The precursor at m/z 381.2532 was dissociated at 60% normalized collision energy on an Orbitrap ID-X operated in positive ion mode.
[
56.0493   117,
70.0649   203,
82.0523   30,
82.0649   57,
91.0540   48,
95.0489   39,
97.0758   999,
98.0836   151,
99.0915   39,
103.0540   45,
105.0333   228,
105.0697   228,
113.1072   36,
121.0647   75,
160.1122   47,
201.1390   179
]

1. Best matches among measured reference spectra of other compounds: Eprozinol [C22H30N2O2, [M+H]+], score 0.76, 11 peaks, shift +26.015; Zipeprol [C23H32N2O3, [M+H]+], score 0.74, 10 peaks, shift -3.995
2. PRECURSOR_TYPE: [M+H]+
3. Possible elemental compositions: C21H36ClF3 (+0.4 ppm), C16H36N4O4S (+0.5 ppm), C24H32N2O2 (-1.2 ppm), C19H35F3N2S (-3.6 ppm), C18H38Cl2N4 (-3.8 ppm); 15 CHNOPSFCl formulas within 5 ppm
4. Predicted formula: C24H32N2O2
5. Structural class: Carbonyl compounds
6. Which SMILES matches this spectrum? CCOC(CN1CCN(CC(C)C(=O)c2ccccc2)CC1)c1ccccc1
7. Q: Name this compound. Eprazinone
